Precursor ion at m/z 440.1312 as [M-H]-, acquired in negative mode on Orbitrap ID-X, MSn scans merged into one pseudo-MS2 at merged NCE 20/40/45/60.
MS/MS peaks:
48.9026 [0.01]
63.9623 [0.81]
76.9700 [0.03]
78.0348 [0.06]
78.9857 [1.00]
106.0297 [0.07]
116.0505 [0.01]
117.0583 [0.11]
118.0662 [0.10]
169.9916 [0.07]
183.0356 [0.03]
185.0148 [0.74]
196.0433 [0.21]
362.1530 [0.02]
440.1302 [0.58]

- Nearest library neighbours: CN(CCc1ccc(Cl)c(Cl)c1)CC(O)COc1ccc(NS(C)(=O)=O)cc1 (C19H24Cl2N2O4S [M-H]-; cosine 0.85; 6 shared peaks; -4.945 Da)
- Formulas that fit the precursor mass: C19H27N3O5S2 (-1.7 ppm), C11H29ClFN7O4S2 (-2.3 ppm), C18H27Cl2F2N3O3 (-2.9 ppm), C22H21ClFN5O2 (+3.8 ppm); 113 CHNOPSFCl formulas within 5 ppm
- Suggest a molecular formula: C19H27N3O5S2
- Compound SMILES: O=S(C)(=O)Nc1ccc(OCCN(C)CCc2ccc(NS(C)(=O)=O)cc2)cc1
- Library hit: Dofetilide
